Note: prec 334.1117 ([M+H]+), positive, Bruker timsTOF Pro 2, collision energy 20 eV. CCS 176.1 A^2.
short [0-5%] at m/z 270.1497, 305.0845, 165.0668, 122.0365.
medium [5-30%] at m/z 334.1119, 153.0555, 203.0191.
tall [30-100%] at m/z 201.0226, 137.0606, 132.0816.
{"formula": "C17H19NO4S", "smiles": "COc1ccc(S(=O)(=O)N2CCc3ccccc3C2)cc1OC"}
